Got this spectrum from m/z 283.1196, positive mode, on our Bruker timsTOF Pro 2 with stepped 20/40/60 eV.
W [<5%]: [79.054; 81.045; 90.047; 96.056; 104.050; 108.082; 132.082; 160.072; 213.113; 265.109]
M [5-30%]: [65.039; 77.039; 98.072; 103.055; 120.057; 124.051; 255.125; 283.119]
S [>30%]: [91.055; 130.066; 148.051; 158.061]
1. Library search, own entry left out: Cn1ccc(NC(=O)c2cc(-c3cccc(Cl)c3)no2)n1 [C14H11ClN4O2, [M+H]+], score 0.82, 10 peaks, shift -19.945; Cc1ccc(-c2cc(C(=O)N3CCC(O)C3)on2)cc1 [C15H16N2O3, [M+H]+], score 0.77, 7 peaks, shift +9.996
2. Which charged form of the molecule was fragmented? [M+H]+
3. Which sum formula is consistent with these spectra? C15H14N4O2
4. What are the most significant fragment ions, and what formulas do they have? 255.125 C14H15N4O+; 158.061 C10H8NO+; 132.082 C9H10N+; 130.066 C9H8N+; 124.051 C5H6N3O+; 98.072 C4H8N3+; 91.055 C7H7+; 77.039 C6H5+
5. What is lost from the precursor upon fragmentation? CO (carbon monoxide) to 255.125
6. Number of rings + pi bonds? 11
7. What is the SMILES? Cc1ccc(-c2cc(C(=O)Nc3cc(C)n[nH]3)on2)cc1
